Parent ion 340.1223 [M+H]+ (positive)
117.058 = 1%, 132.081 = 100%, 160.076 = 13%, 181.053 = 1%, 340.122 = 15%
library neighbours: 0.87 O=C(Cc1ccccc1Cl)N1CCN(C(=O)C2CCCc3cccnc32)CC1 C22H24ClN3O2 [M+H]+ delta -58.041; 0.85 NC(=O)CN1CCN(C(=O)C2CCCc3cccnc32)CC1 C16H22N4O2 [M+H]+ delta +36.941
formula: C19H18ClN3O
groups: amide, nitrile, benzene ring, pyridine, aryl chloride
smiles: CCN(C(=O)C1CCCc2cccnc21)c1ccc(C#N)c(Cl)c1
instrument: Bruker timsTOF Pro 2
collision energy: 20 eV
ccs: 183.0
